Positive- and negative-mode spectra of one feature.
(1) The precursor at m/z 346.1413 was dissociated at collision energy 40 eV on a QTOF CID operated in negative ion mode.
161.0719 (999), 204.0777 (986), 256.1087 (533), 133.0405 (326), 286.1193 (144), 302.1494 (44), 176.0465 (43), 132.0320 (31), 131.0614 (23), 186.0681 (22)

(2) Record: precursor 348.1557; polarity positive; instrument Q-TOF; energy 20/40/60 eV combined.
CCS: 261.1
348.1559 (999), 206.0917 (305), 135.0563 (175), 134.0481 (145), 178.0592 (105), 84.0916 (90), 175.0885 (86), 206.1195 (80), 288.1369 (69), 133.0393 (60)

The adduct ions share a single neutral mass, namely 347.1486 from 346.1413 as [M-H]-, 347.1484 from 348.1557 as [M+H]+.
FORMULA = C17H21N3O5
FRAGMENTS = from the [M-H]- precursor, 286.1193 C15H16N3O3-, 256.1087 C14H14N3O2-, 204.0777 C10H10N3O2-, 161.0719 C9H9N2O-, 133.0405 C7H5N2O-
SMILES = CCn1c(=O)[nH]c2ccc(C(=O)NC3(CC(=O)O)CCOCC3)cc21
